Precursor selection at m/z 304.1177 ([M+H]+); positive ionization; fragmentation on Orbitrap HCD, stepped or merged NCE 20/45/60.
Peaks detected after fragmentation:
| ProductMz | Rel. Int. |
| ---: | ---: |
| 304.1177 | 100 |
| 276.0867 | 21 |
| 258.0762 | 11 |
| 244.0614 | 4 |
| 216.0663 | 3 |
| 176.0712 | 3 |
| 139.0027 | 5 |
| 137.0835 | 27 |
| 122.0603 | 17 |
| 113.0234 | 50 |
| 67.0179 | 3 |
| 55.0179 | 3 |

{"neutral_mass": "303.1107", "precursor_ion": "C16H18NO5+", "fragments": "276.0867 C14H14NO5+, 258.0762 C14H12NO4+, 137.0835 C8H11NO+, 122.0603 C7H8NO+, 113.0234 C5H5O3+", "neutral_losses": "C2H4 (ethylene) to 276.0867, C2H6O (ethanol) to 258.0762", "formula": "C16H17NO5", "rdbe": "9", "groups": "amide; methoxy; benzene ring", "smiles": "CCOc1coc(C(=O)Nc2cc(C)ccc2OC)cc1=O"}
